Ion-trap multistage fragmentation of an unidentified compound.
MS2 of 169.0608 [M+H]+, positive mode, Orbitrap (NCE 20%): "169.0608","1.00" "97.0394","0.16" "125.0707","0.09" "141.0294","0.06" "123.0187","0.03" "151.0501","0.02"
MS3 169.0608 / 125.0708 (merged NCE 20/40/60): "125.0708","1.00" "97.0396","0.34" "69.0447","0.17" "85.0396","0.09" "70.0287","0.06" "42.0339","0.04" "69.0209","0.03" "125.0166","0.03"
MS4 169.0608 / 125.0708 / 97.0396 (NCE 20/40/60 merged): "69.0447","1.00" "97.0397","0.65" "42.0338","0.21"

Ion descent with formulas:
C7H9N2O3+, minus CO2 gives C6H9N2O+, minus C2H4 gives C4H5N2O+
Proposed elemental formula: C7H8N2O3
Predicted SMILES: OC(=O)c1cnn2c1OCCC2
Q: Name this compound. 6,7-DIHYDRO-5H-PYRAZOLO[5,1-B][1,3]OXAZINE-3-CARBOXYLIC ACID
